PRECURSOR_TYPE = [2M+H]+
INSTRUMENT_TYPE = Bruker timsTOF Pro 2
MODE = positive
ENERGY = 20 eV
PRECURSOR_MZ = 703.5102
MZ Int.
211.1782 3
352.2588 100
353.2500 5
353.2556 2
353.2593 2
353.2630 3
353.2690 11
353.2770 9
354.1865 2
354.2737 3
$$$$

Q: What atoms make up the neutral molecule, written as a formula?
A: C19H33N3O3
Q: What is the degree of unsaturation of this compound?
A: 5
Q: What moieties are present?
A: amide, alcohol, urea, piperidine
Q: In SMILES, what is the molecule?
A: O=C(NC1CCC(O)CC1)N1CCC(C(=O)N2CCCCCC2)CC1
